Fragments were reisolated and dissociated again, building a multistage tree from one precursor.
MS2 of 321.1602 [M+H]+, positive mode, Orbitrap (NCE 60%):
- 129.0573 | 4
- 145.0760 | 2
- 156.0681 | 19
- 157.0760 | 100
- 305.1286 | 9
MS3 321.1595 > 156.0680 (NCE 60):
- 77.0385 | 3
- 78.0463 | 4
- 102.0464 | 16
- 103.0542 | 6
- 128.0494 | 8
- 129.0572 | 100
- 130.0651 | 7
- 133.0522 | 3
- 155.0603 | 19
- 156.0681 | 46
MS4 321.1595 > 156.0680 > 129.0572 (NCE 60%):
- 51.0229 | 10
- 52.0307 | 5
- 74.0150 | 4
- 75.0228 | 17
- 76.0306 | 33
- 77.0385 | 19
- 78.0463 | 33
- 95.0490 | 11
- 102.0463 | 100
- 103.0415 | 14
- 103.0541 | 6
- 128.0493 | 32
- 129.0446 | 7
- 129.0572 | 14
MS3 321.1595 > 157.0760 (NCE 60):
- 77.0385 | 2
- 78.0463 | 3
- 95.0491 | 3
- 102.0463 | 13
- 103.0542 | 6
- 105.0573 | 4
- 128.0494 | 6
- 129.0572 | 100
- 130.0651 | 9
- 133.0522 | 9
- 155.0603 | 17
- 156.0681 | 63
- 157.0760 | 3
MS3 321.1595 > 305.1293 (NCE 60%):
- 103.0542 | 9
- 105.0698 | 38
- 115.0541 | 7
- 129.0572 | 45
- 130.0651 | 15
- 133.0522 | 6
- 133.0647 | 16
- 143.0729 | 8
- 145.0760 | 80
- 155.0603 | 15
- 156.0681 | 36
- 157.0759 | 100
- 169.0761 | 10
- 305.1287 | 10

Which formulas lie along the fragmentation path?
C20H21N2O2+ -(C10H13O2)-> C10H8N2+ -(CHN)-> C9H7N+
C20H21N2O2+ -(C10H12O2)-> C10H9N2+
C20H21N2O2+ -(CH4)-> C19H17N2O2+
FORMULA	C20H20N2O2
SMILES	COc1cc2c(cc1OC)CN(c1ccnc3ccccc13)CC2
